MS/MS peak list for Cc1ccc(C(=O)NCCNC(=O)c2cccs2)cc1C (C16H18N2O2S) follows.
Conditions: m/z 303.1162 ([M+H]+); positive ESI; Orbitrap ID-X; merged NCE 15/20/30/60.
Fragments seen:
  Peak m/z          I
---------------------
  303.1168         25
  285.1064          3
  176.1071          5
  175.1230         14
  154.0319         10
  153.0479         33
  139.0551          3
  133.0760         17
  133.0645        100
  123.0800         13
  110.9895          6
  105.0695         33
  103.0538          3
   79.0538          7
